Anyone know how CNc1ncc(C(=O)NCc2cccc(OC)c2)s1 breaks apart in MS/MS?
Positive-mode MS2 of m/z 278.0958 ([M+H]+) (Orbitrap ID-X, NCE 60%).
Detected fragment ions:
74.006=1.00|115.033=0.97|100.009=0.72|121.065=0.40|58.995=0.32|91.054=0.28|113.017=0.10|42.034=0.08
